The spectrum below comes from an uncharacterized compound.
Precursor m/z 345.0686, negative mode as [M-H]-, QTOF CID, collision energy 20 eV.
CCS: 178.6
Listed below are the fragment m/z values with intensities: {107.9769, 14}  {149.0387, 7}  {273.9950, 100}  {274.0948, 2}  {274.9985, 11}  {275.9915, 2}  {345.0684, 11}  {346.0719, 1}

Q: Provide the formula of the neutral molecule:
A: C14H19ClN2O4S
Q: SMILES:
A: O=C(O)C(CNS(=O)(=O)N1CCCC1)Cc1cccc(Cl)c1
